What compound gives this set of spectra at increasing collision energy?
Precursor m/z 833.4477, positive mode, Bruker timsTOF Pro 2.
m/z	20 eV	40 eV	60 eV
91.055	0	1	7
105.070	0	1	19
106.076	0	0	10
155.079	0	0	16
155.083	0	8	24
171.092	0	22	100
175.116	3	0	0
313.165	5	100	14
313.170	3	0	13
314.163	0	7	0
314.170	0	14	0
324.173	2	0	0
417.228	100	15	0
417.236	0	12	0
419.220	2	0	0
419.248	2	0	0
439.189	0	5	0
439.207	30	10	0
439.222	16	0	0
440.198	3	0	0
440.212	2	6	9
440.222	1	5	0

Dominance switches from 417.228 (C25H29N4O2+) to 171.092 (C11H11N2+) across the collision energy range.
What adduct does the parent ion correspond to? [2M+H]+
Which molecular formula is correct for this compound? C25H28N4O2
Putative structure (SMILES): c1ccccc1Cn1cc(CN(C)C(=O)C2CC(=O)N(C(C)c3ccccc3)C2)cn1
